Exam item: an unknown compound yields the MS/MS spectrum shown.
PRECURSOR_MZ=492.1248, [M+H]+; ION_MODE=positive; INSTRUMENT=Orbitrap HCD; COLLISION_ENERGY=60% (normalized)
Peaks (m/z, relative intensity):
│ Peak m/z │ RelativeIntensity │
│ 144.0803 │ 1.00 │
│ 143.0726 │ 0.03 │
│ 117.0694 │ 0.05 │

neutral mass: 491.1185
precursor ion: C22H26N3O6S2+
fragments: 144.0803 C10H10N+, 143.0726 C10H9N+
formula: C22H25N3O6S2
rdbe: 12
groups: lactam, methoxy, sulfonamide, benzene ring, indole
smiles: COc1ccc(N2C(=O)C(C)(C)CS2(=O)=O)cc1S(=O)(=O)NCCc1c[nH]c2ccccc12
